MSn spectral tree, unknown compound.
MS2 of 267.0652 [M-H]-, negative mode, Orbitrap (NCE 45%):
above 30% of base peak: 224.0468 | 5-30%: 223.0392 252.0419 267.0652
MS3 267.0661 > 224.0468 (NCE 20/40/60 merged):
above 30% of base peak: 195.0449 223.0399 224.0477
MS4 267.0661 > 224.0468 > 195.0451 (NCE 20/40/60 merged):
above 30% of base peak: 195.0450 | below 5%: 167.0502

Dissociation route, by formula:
C16H11O4- -(C2H3O)-> C14H8O3- -(CHO)-> C13H7O2-
Q: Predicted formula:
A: C16H12O4
Q: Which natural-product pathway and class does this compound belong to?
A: Polyketides > Polycyclic aromatic polyketides
Q: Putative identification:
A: Rubiadin 1-methyl ether
Q: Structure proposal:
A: COc1c(C)c(O)cc2c1C(=O)c1ccccc1C2=O
Q: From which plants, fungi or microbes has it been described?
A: Morinda lucida, Morinda citrifolia and others
